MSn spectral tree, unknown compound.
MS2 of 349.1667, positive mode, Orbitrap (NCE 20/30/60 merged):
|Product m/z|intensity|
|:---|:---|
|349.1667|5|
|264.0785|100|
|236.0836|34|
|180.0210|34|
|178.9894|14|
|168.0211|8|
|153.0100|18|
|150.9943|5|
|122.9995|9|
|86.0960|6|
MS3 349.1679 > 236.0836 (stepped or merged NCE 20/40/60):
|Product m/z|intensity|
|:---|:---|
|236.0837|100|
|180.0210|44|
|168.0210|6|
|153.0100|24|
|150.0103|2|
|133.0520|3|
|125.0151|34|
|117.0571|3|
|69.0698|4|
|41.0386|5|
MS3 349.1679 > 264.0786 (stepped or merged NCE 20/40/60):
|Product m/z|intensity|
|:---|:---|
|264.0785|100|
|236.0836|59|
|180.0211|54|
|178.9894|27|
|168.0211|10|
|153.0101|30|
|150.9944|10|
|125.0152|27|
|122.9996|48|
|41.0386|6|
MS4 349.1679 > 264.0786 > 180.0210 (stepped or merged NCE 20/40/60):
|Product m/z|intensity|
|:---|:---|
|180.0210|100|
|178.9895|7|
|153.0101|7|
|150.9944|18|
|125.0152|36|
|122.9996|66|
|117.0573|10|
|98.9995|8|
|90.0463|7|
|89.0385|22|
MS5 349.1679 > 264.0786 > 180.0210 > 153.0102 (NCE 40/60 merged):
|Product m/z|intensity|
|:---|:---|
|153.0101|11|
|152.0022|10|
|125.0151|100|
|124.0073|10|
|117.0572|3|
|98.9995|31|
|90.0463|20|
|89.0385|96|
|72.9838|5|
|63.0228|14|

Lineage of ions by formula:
C19H26ClN2O2+ -(C6H11NO)-> C13H15ClNO+
C19H26ClN2O2+ -(C5H11N)-> C14H15ClNO2+ -(C5H8O)-> C9H7ClNO+ -(CHN)-> C8H6ClO+
Q: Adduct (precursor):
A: [M+H]+
Q: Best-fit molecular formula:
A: C19H25ClN2O2
Q: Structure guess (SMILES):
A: O=C(Cc1c(Cl)cccc1C(=O)N1CCCCC1)N1CCCCC1
Q: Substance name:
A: 2-[2-chloro-6-(piperidine-1-carbonyl)phenyl]-1-(piperidin-1-yl)ethan-1-one
